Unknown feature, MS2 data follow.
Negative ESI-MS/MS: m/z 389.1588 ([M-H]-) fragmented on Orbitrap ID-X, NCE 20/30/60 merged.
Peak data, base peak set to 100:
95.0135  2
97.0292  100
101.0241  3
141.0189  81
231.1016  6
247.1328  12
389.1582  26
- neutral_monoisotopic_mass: 390.1679
- Formula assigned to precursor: C21H25O7-
- Peak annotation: 247.1328 C15H19O3-; 231.1016 C14H15O3-; 141.0189 C6H5O4-; 97.0292 C5H5O2-
- Identify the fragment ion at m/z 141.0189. C6H5O4-
- Which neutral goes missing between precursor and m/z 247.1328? C6H6O4
- Give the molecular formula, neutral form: C21H26O7
- What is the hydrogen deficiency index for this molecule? 9
- Chemical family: Organoheterocyclic compounds / Naphthofurans
- NP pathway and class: Terpenoids; Sesquiterpenoids
- Substructures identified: carboxylic acid; ester; lactone; alcohol
- Proposed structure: CC1(C)CCCC2(C)C1C(OC(=O)C=CC=CC(=O)O)C=C1COC(=O)C12O
- Which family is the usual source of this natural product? Trichocomaceae
